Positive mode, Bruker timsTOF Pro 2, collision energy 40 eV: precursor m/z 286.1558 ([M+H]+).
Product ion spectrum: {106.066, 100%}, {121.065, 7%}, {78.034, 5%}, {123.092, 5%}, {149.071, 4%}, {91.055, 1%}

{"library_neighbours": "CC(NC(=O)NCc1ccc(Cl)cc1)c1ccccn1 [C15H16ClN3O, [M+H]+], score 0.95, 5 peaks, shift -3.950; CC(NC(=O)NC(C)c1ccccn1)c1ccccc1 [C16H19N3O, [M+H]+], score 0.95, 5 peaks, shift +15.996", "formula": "C16H19N3O2", "smiles": "COc1cccc(CNC(=O)NC(C)c2ccccn2)c1"}
